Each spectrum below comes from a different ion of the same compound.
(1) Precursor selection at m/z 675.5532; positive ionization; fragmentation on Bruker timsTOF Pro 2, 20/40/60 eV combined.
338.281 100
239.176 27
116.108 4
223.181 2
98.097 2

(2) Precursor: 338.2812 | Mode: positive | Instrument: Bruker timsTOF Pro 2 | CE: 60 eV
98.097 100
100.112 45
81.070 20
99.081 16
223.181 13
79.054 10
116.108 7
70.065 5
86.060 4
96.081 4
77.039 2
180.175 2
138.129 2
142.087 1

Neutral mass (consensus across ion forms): 337.2730 from 675.5532 as [2M+H]+; 337.2739 from 338.2812 as [M+H]+
1. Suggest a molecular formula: C19H35N3O2
2. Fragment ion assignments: from the [2M+H]+ precursor, 338.281 C19H36N3O2+; 239.176 C13H23N2O2+; 116.108 C6H14NO+
3. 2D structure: C1CC(NC(=O)N2CCCC(O)C2C)CCC1N1CCC(C)CC1
